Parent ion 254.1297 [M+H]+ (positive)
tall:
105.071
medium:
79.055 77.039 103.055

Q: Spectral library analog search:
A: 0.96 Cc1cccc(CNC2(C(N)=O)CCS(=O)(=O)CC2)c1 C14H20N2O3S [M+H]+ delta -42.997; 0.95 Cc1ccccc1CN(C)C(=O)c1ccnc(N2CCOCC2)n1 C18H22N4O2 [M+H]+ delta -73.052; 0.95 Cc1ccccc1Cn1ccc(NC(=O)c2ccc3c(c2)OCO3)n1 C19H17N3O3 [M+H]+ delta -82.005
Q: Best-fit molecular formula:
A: C15H15N3O
Q: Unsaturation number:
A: 10
Q: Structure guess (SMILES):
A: C=C(C)c1nc(C#N)c(NCc2ccc(C)cc2)o1
Q: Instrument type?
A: Bruker timsTOF Pro 2
Q: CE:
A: 40 eV
